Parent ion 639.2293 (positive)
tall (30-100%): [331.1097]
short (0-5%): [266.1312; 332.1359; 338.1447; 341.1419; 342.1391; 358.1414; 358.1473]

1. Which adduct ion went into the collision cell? [2M+Na]+
2. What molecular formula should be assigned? C15H20N2O3S
3. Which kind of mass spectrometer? Bruker timsTOF Pro 2
4. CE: 40 eV
5. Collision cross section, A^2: 242.4
